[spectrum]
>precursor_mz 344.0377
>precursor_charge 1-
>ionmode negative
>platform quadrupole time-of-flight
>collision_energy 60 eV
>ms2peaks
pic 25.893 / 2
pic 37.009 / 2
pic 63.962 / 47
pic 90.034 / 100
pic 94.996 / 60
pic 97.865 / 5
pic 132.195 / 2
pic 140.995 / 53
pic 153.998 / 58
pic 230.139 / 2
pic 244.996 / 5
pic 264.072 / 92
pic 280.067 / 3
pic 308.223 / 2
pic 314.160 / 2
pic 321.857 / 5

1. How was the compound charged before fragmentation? [M-H]-
2. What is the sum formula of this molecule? C14H16ClNO5S
3. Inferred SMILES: O=C(O)c1ccc(S(=O)(=O)NC2CCOC2C2CC2)cc1Cl
